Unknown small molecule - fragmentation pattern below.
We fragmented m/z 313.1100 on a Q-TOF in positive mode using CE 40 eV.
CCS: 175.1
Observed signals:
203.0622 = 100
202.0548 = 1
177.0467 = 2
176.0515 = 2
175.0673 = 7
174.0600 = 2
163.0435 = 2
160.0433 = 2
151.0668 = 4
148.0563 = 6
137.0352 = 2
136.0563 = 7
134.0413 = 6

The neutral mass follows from [M+H]+ as 313.1100 - 1.0073 = 312.1027 Da.
The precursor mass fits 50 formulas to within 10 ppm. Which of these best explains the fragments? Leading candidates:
C16H13FN4O2 +1.5 ppm, 100%
C13H14F2N4O3 -2.2 ppm, 100%
C11H14ClFN8 +4.2 ppm, 100%
C9H10F2N10O +6.4 ppm, 100%
C11H16N6O3S +7.3 ppm, 100%
C16H13FN4O2 and C13H14F2N4O3 tie on the fragments. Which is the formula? C16H13FN4O2 (+1.5 ppm, RDBE 12).
Identify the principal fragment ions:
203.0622 C11H8FN2O+, loss of C5H6N2O
175.0673 C10H8FN2+, loss of C6H6N2O2
Explained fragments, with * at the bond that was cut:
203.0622 *C(=O)c1cnn(-c2ccc(F)cc2)c1C
175.0673 *c1cnn(-c2ccc(F)cc2)c1C
Assigned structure Cc1c(C(=O)Nc2cccnc2O)cnn1-c1ccc(F)cc1; molecular formula C16H13FN4O2.
